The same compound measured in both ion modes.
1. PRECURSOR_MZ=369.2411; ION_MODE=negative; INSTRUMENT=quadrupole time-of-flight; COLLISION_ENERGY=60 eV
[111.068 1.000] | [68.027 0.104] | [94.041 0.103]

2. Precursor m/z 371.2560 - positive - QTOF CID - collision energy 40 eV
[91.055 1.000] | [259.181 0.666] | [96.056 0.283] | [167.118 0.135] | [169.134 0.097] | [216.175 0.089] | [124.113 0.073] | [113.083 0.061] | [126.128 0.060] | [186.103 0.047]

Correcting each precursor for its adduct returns 370.2484 from 369.2411 as [M-H]-, 370.2487 from 371.2560 as [M+H]+.
- Formula: C20H30N6O
- Annotate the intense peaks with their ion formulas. from the [M+H]+ precursor, 259.181 C16H23N2O+, 169.134 C9H17N2O+, 167.118 C9H15N2O+, 96.056 C4H6N3+, 91.055 C7H7+
- Structure, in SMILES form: CCC1(CNC(=O)NC(C)c2nc[nH]n2)CCN(Cc2ccccc2)CC1
